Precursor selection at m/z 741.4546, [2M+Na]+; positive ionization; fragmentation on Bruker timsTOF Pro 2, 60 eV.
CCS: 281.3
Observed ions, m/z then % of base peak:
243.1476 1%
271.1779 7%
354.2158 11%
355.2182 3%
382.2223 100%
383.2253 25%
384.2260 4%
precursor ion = C38H58N10NaO4+
formula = C19H29N5O2
rdbe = 8
smiles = CC(C)C1(C(=O)NCC2CC3(CCC3)CN2C(=O)c2cn(C)nn2)CC1
